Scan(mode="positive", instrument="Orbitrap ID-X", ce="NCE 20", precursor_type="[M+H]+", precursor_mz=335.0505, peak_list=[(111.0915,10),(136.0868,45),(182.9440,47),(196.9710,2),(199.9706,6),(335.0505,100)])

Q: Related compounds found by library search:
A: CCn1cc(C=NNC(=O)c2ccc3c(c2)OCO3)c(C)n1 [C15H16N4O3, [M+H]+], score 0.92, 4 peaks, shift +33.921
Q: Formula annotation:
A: C14H15BrN4O
Q: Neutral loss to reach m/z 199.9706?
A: C7H9N3
Q: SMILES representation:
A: CCn1ncc(C=NNC(=O)c2cccc(Br)c2)c1C
Q: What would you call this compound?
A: 3-bromo-N'-[(1-ethyl-5-methyl-1H-pyrazol-4-yl)methylene]benzohydrazide
